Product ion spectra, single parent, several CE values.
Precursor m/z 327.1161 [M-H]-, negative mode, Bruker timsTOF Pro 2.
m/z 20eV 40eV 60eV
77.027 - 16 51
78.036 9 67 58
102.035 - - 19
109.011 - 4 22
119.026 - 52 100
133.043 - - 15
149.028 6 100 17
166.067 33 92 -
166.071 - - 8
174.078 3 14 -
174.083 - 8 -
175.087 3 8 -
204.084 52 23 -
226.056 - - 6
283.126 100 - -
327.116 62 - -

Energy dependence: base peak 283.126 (C17H16FN2O-) at low CE -> 119.026 (C6H3N2O-) at high CE.
1. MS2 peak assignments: 283.126 C17H16FN2O-, 204.084 C12H11FNO-, 174.078 C10H10N2O-, 166.067 C9H9FNO-, 149.028 C8H4FNO-, 119.026 C6H3N2O-, 102.035 C7H4N-
2. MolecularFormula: C18H17FN2O3
3. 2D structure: O=C(O)c1cc(C(=O)N(Cc2ccc(F)cc2)CC2CC2)ccn1
